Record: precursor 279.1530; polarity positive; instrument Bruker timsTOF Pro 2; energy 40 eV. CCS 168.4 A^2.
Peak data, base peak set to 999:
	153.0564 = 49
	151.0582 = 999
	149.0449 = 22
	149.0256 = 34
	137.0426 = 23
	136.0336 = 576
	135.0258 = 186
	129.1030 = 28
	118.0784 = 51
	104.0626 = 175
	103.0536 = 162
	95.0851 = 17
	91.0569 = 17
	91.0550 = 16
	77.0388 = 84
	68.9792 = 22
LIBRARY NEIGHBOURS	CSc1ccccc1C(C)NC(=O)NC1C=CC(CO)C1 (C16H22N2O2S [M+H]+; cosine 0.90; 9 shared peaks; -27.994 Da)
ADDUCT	[M+H]+
CANDIDATE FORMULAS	C15H22N2OS (+1.6 ppm), C14H24ClFO2 (+3.0 ppm), C12H20F6 (-4.3 ppm), C15H19FN2O2 (+9.6 ppm); 18 CHNOPSFCl formulas within 10 ppm
FORMULA	C15H22N2OS
FRAGMENTS	151.0582 C9H11S+; 136.0336 C8H8S+; 135.0258 C8H7S+; 104.0626 C8H8+; 103.0536 C8H7+; 77.0388 C6H5+
DIAGNOSTIC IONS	77.0388 = phenyl
SMILES	CSc1ccc(C(C)NC(=O)NC2CCCC2)cc1
NAME	3-cyclopentyl-1-{1-[4-(methylsulfanyl)phenyl]ethyl}urea
